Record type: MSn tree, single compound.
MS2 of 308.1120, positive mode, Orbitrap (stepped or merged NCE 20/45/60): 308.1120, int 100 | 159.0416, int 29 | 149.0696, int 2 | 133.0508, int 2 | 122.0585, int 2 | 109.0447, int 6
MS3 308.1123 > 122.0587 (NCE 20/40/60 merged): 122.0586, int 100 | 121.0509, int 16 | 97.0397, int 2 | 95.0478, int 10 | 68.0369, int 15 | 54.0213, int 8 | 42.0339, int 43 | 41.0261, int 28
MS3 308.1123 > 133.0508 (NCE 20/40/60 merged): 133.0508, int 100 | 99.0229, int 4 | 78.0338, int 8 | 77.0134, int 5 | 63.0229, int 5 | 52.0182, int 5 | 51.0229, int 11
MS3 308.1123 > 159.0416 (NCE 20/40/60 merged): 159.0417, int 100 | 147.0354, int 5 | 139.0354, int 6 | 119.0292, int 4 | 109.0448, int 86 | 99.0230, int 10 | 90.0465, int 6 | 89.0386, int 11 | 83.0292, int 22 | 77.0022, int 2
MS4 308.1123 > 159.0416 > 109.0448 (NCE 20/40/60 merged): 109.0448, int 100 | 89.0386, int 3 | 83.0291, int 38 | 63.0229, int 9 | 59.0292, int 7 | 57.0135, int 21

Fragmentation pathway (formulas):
C14H13F3N5+ -(C8H8F3N)-> C6H5N4+
C14H13F3N5+ -(C6H7N5)-> C8H6F3+ -(CF2)-> C7H6F+
1. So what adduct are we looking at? [M+H]+
2. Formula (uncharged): C14H12F3N5
3. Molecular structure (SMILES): Cc1cc(NCc2ccc(C(F)(F)F)cc2)n2ncnc2n1
